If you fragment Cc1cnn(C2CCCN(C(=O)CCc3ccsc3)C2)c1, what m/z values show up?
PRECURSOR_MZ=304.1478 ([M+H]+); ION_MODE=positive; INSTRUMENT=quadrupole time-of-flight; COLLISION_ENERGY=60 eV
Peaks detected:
>30%: m/z 84.0809	97.0107
5-30%: m/z 111.0267
Ion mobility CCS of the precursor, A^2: 162.9
